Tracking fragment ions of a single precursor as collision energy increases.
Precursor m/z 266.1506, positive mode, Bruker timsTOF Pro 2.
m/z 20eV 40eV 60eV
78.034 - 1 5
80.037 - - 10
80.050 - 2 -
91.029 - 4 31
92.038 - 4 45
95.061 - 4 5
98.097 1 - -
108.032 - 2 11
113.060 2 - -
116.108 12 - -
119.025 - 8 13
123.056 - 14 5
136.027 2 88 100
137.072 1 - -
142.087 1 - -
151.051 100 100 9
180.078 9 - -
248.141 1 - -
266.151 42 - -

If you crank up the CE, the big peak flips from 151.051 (C7H7N2O2+) to 136.027 (C6H4N2O2+).
ADDUCT: [M+H]+
FORMULA: C13H19N3O3
SMILES: COc1ncccc1NC(=O)N1CC(C(C)(C)O)C1
